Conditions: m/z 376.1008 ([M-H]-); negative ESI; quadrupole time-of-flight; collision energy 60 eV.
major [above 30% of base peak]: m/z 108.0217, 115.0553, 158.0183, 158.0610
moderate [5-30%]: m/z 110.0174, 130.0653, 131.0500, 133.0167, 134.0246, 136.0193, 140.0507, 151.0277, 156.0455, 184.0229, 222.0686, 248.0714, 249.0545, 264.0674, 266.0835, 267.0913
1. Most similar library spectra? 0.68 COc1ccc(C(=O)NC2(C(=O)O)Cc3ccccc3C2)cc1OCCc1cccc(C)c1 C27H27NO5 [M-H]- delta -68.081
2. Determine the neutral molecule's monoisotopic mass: 377.1075
3. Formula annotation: C19H17F2NO5
4. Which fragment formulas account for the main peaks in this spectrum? 267.0913 C13H14FNO4-, 266.0835 C13H13FNO4-, 264.0674 C13H11FNO4-, 248.0714 C16H10NO2-, 158.0610 C10H8NO-, 158.0183 C7H4F2O2-, 140.0507 C10H6N-, 115.0553 C9H7-
5. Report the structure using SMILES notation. COc1ccc(C(=O)NC2(C(=O)O)Cc3ccccc3C2)cc1OC(F)F
